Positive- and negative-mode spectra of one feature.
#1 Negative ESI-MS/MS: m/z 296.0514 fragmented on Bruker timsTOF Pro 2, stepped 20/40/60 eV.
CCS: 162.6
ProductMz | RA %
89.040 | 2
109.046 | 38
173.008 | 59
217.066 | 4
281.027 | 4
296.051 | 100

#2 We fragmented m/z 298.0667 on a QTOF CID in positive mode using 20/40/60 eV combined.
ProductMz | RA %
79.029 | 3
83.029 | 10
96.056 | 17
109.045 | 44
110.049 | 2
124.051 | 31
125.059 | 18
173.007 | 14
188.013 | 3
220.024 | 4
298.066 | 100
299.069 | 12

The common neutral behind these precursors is 297.0587 from 296.0514 as [M-H]-; 297.0594 from 298.0667 as [M+H]+.
{"formula": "C12H12FN3O3S", "fragments": "from the [M+H]+ precursor, 173.007 C7H6FO2S+, 109.045 C7H6F+, 96.056 C4H6N3+, 79.029 C4H3N2+", "smiles": "COc1ccc(NS(=O)(=O)c2ccc(F)cc2C)nn1"}
